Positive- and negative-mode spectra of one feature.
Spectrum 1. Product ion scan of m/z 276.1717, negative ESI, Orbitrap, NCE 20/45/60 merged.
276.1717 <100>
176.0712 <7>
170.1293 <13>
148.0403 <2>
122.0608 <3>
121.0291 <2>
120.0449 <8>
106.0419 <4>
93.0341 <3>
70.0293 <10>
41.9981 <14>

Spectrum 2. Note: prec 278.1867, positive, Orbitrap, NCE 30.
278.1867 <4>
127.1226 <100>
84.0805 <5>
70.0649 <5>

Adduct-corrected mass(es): 277.1790 from 276.1717 as [M-H]-; 277.1794 from 278.1867 as [M+H]+.
1. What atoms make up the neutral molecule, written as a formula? C15H23N3O2
2. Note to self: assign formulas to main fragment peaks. from the [M+H]+ precursor, 127.1226 C7H15N2+, 84.0805 C5H10N+, 70.0649 C4H8N+
3. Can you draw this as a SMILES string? C(NC(=O)C(C)N1CCN(C)CC1)c1cccc(O)c1
